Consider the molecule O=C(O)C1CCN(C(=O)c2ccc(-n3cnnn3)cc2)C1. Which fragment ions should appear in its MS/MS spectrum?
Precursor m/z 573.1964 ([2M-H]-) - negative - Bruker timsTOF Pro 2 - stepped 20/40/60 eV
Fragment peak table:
114.056 52 C5H8NO2-
117.046 107
160.051 52
172.051 93
214.098 210
258.087 39
286.094 999 C13H12N5O3-
